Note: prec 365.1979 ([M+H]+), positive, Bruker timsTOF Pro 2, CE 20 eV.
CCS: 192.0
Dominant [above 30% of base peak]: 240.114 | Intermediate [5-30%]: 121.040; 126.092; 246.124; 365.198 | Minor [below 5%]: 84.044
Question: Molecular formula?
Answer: C21H24N4O2
Question: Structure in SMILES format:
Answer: CC(C)N1CC(Nc2ncccc2C(=O)N2CCc3ccccc32)CC1=O
Question: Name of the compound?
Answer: 4-{[3-(2,3-dihydro-1H-indole-1-carbonyl)pyridin-2-yl]amino}-1-(propan-2-yl)pyrrolidin-2-one
